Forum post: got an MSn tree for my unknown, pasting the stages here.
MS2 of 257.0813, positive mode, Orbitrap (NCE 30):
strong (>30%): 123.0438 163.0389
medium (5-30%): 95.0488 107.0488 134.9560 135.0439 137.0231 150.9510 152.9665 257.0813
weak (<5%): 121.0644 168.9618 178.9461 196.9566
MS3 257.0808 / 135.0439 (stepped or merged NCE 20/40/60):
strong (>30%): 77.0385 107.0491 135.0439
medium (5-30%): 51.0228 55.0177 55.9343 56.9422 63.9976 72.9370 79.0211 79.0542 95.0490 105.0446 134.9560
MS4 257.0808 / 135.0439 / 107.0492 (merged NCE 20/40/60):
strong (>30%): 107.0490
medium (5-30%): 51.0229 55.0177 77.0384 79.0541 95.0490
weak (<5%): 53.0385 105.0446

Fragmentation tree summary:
C15H13O4+, minus C7H6O2 gives C8H7O2+, minus CO gives C7H7O+
Q: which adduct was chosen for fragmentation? [M+H]+
What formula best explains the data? C15H12O4
What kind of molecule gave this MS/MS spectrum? Phenylpropanoids and polyketides > Isoflavonoids > Isoflavans
Natural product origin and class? Shikimates and Phenylpropanoids > Isoflavonoids > Isoflavanones
What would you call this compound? s-dihydrodaidzein
Inferred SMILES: O=C1c2ccc(O)cc2OCC1c1ccc(O)cc1
source_family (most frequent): Fabaceae
